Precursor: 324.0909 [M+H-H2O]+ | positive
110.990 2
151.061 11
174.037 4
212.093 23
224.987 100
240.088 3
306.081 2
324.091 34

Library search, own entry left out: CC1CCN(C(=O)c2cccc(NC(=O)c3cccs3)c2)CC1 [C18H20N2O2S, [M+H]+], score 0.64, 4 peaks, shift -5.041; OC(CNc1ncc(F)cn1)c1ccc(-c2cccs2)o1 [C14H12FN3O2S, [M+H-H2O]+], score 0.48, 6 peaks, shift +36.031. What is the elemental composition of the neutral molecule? C16H15N5O2S. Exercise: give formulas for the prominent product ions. 240.088 C12H10N5O+, 212.093 C11H10N5+, 174.037 C10H8NS+. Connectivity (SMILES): Cn1cnc2c(NCC(O)c3ccc(-c4cccs4)o3)ncnc21. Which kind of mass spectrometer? Orbitrap ID-X. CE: NCE 20.
